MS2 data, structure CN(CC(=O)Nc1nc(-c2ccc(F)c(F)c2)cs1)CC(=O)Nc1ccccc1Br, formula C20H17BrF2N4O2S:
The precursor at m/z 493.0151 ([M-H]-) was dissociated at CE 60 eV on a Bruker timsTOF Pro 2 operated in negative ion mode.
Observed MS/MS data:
**intense [>30%]** 78.918 [Br-] / 210.007
**moderate [5-30%]** 131.039 / 168.992 / 169.961 [C6H5BrN-] / 184.006 / 208.997 / 211.017
CCS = 198.3
